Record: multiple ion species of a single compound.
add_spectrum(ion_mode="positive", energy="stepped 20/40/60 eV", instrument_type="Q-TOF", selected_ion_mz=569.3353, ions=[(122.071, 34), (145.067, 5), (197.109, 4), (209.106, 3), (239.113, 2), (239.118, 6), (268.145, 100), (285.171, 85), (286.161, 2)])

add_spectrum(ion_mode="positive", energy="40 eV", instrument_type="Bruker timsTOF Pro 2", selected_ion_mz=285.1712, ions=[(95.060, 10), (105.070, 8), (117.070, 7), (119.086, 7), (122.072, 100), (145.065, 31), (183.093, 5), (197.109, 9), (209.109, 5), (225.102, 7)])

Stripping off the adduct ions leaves 284.1640 from 569.3353 as [2M+H]+; 284.1639 from 285.1712 as [M+H]+.
Based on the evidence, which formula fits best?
C16H20N4O
Which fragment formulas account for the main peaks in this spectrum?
from the [2M+H]+ precursor, 285.171 C16H21N4O+; 268.145 C16H18N3O+; 239.118 C15H15N2O+; 197.109 C13H13N2+; 122.071 C6H8N3+
Resolved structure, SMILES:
C1Cc2[nH]ncc2CN1C(=O)CCc1cccc(CN)c1
